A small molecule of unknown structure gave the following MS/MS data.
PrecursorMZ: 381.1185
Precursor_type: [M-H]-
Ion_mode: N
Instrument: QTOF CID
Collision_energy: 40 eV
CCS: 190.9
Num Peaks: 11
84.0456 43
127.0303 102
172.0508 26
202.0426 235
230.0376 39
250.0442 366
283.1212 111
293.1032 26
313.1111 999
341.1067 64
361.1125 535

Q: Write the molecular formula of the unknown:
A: C17H17F3N4O3
Q: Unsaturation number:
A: 10
Q: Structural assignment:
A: C(F)(F)(F)Cn1c(=O)[nH]c2ccc(C(=O)N3CC(N4CCCC4=O)C3)cc21
